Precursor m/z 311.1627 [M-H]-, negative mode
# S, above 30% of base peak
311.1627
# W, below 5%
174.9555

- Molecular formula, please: C16H20N6O
- Instrument: Orbitrap ID-X
- Collision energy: NCE 20
